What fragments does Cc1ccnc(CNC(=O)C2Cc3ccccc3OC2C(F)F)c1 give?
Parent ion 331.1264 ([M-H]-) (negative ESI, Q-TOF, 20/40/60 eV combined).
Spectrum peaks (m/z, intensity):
| m/z | rel. int. | ion |
|---|---|---|
| 311.120 | 36 | C18H16FN2O2- |
| 291.114 | 43 | C18H15N2O2- |
| 251.119 | 37 | C16H15N2O- |
| 249.104 | 6 | C16H13N2O- |
| 185.047 | 4 | C11H7NO2- |
| 147.057 | 5 | C8H7N2O- |
| 143.050 | 100 | C10H7O- |
| 117.034 | 4 | C8H5O- |
| 115.055 | 6 | C9H7- |
Ion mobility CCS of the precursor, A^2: 179.5
